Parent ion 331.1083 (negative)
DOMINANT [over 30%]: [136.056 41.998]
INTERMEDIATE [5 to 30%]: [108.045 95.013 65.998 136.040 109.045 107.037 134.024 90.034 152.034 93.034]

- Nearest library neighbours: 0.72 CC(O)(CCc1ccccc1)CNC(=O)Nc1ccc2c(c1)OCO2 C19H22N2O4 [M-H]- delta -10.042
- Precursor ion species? [M-H]-
- Which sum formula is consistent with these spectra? C17H17FN2O4
- Which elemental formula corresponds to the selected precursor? C17H16FN2O4-
- Deduced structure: COC(CNC(=O)Nc1ccc2c(c1)OCO2)c1cccc(F)c1
- MS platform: Orbitrap ID-X
- Which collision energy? NCE 60%
